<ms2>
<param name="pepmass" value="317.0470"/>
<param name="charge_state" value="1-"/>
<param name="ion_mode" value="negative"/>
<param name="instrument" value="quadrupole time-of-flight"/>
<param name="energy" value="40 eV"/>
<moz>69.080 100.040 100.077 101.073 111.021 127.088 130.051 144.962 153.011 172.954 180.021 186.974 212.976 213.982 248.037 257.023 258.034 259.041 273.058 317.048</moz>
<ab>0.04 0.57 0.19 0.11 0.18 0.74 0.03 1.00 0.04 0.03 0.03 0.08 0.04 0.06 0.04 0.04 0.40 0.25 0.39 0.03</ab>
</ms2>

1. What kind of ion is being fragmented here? [M-H]-
2. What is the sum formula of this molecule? C13H16Cl2N2O3
3. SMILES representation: CC(NC(=O)CN(C)CC(=O)O)c1ccc(Cl)c(Cl)c1
